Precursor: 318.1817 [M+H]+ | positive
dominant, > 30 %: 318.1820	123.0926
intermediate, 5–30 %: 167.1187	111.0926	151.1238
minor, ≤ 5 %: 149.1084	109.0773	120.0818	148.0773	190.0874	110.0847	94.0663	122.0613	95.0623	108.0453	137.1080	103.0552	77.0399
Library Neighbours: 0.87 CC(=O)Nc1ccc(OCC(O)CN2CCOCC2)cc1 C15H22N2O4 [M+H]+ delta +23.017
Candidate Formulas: C12H26F3N3OS (-1.4 ppm), C17H23N3O3 (+1.5 ppm), C17H26ClF2N (+7.1 ppm); 23 CHNOPSFCl formulas within 10 ppm
Formula: C17H23N3O3
Fragments: 167.1187 C9H15N2O+, 151.1238 C9H15N2+, 149.1084 C9H13N2+, 148.0773 C9H10NO+, 123.0926 C7H11N2+, 120.0818 C8H10N+, 111.0926 C6H11N2+, 109.0773 C6H9N2+
Smiles: CC(=O)Nc1ccc(OCC(O)Cn2nc(C)c(C)c2C)cc1
Name: N-{4-[2-hydroxy-3-(3,4,5-trimethyl-1H-pyrazol-1-yl)propoxy]phenyl}acetamide
Instrument: Bruker timsTOF Pro 2
Collision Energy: stepped 20/40/60 eV
Ccs: 173.4
